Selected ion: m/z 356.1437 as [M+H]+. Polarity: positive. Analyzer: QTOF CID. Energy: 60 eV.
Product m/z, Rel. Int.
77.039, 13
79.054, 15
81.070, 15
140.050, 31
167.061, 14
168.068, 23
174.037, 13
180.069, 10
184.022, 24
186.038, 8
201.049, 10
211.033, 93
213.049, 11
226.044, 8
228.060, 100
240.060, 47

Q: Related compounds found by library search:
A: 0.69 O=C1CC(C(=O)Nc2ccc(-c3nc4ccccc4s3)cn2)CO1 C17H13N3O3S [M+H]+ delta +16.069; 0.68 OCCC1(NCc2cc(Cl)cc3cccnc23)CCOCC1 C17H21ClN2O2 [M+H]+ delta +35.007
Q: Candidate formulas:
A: C15H24ClF2NO4 (+0.7 ppm), C18H26ClNO2S (-2.4 ppm), C19H21N3O2S (+2.7 ppm), C11H25N5O4S2 (+4.6 ppm); 72 CHNOPSFCl formulas within 10 ppm
Q: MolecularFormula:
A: C19H21N3O2S
Q: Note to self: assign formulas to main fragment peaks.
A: 240.060 C13H10N3S+, 228.060 C12H10N3S+, 211.033 C12H7N2S+
Q: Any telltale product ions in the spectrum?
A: 77.039 = phenyl
Q: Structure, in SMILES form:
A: OCC1(CNc2ncnc3scc(-c4ccccc4)c23)CCOCC1
Q: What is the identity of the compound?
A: {4-[({5-phenylthieno[2,3-d]pyrimidin-4-yl}amino)methyl]oxan-4-yl}methanol
